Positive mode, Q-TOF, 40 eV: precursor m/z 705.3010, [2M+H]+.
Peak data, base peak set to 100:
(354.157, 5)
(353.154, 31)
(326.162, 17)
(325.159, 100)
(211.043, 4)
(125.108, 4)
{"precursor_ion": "C34H49N4O8S2+", "formula": "C17H24N2O4S", "smiles": "c1ccc(S(=O)(=O)N2CCNC(=O)C2CCC)c2c1CC(C)(C)O2"}
